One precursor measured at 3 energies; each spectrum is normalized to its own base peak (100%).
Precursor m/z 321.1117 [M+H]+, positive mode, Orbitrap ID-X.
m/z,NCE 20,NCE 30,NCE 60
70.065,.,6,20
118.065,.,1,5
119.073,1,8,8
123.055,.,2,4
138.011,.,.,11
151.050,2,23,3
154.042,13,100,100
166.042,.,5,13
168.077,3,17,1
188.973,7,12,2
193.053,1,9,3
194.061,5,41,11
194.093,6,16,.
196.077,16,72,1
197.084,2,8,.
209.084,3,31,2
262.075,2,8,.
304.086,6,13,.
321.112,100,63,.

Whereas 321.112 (C15H18ClN4O2+) is the most intense fragment under gentle conditions, 154.042 (C8H9ClN+) prevails under harsh ones.
FRAGMENTS	304.086 C15H15ClN3O2+; 209.084 C11H14ClN2+; 194.093 C9H12N3O2+; 168.077 C7H10N3O2+; 166.042 C9H9ClN+; 154.042 C8H9ClN+; 151.050 C7H7N2O2+; 138.011 C7H5ClN+
FORMULA	C15H17ClN4O2
SMILES	C1CN(c2ccc(Cl)cc2)CCN1Cc1cc(=O)[nH]c(=O)[nH]1
